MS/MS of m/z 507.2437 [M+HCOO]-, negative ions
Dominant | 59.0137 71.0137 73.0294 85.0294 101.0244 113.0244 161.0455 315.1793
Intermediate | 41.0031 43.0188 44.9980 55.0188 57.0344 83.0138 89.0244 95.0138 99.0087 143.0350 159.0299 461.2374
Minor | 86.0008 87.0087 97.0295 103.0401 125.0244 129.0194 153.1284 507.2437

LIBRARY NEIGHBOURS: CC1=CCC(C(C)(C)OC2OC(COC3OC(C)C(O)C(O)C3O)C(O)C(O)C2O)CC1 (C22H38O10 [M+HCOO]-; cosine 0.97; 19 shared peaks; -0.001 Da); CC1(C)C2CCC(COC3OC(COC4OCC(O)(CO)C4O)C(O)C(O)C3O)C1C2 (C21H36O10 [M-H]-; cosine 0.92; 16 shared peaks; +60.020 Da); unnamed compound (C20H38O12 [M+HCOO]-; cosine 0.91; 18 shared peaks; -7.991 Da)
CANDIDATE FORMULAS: C22H38O10 (-2.2 ppm), C15H37F2N8O2PS (-2.4 ppm), C19H38F3N2O5P (-3.3 ppm), C32H31FN2 (-3.5 ppm); 73 CHNOPSFCl formulas within 5 ppm
FORMULA: C22H38O10
PRECURSOR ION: C23H39O12-
FRAGMENTS: 161.0455 C6H9O5-; 113.0244 C5H5O3-; 101.0244 C4H5O3-; 85.0294 C4H5O2-; 83.0138 C4H3O2-; 73.0294 C3H5O2-; 71.0137 C3H3O2-; 59.0137 C2H3O2-
CLASS: Lipids and lipid-like molecules / Prenol lipids
SMILES: CC1OC(OCC2OC(OCC3CCC4CC3C4(C)C)C(O)C(O)C2O)C(O)C(O)C1O
INSTRUMENT: Orbitrap ID-X, MSn scans merged into one pseudo-MS2
COLLISION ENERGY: NCE 20/30/40/60 merged
